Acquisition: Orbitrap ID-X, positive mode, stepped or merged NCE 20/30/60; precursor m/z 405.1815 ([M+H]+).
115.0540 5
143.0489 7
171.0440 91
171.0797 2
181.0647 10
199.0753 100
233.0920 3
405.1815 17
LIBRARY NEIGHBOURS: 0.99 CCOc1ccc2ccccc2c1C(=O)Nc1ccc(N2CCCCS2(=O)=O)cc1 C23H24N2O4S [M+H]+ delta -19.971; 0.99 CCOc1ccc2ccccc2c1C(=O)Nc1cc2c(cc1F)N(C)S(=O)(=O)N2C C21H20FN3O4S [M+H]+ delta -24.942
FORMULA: C24H24N2O4
PRECURSOR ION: C24H25N2O4+
SMILES: CCOc1ccc2ccccc2c1C(=O)Nc1ccc(N2CCCC2=O)c(OC)c1
